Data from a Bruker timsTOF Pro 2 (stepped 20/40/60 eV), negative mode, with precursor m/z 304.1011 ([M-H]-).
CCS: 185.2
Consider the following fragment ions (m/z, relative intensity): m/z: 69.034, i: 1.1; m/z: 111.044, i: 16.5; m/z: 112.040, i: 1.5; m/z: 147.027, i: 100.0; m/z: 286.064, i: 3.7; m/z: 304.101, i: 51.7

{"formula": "C16H19NO3S", "smiles": "C1COCC1(CCO)NC(=O)c1cc2cc(C)ccc2s1", "name": "N-[3-(2-hydroxyethyl)oxolan-3-yl]-5-methyl-1-benzothiophene-2-carboxamide"}
